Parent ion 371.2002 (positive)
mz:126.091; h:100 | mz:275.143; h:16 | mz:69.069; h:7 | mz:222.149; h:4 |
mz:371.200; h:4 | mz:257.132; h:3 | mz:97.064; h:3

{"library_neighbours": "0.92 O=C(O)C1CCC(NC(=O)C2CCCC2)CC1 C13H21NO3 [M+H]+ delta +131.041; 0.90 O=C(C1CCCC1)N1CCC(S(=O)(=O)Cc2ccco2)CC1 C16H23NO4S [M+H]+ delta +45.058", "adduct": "[M+H]+", "candidate_formulas": "C18H27F5O2 (-0.5 ppm), C18H30N2O4S (+0.8 ppm), C17H28FN4O2P (-1.3 ppm), C16H32F2N2OS2 (+1.4 ppm); 32 CHNOPSFCl formulas within 5 ppm", "formula": "C18H30N2O4S", "smiles": "O=C(NC1CCC(C(=O)NS(=O)(=O)CC2CCC2)CC1)C1CCCC1", "instrument": "Orbitrap ID-X", "collision_energy": "20% (normalized)"}
